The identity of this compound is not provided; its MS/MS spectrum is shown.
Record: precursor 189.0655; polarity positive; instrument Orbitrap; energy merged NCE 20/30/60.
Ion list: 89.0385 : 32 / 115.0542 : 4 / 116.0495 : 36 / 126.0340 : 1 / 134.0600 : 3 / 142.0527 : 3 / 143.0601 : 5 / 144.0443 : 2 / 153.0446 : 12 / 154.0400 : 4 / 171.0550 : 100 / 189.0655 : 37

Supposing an [M+H]+ ion, M works out to 189.0655 - 1.0073 = 188.0582 Da.
How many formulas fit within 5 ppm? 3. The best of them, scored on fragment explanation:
C7H12ClF3 +1.4 ppm, 0%
C10H8N2O2 -1.9 ppm, 92%
C5H9ClN6 +2.7 ppm, 0%
Checked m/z 171.0550 again - fits C10H7N2O+ under C10H8N2O2, nothing fits under C7H12ClF3.
Given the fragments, C10H8N2O2 is the most plausible formula (-1.9 ppm; RDBE 8).
My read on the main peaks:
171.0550 C10H7N2O+, loss of water (H2O)
153.0446 C10H5N2+, loss of two waters (H4O2)
143.0601 C9H7N2+, loss of formic acid (or H2O + CO) (CH2O2)
142.0527 C9H6N2+, loss of CH3O2
89.0385 C7H5+, loss of C3H4N2O2
Proposed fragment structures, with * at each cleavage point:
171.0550 *C(=O)c1ccccc1-c1cn[nH]c1
143.0601 *c1ccccc1-c1cn[nH]c1
142.0527 *c1ccccc1-c1cn[nH]c1
Assigned: 2-(1H-pyrazol-4-yl)benzoic acid / C10H8N2O2 / O=C(O)c1ccccc1-c1cn[nH]c1
